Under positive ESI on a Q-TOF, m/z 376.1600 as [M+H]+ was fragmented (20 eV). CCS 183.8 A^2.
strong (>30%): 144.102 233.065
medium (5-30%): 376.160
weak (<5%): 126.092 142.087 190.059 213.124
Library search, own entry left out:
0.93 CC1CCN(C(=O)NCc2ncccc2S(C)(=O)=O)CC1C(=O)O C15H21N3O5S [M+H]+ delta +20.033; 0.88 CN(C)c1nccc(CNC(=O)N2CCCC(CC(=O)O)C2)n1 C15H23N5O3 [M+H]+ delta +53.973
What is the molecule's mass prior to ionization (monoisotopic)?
375.1518
Molecular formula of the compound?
C15H20F3N5O3
Annotate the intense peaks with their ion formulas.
233.065 C8H8F3N4O+, 213.124 C10H17N2O3+, 190.059 C7H7F3N3+, 144.102 C7H14NO2+, 142.087 C7H12NO2+
Sum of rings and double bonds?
7
Functional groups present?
carboxylic acid; urea; piperidine; pyrimidine; trifluoromethyl
Propose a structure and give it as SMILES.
C(F)(F)(F)c1ccnc(NCCNC(=O)N2CC(C)CC(C(=O)O)C2)n1
Identity:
5-methyl-1-[(2-{[4-(trifluoromethyl)pyrimidin-2-yl]amino}ethyl)carbamoyl]piperidine-3-carboxylic acid
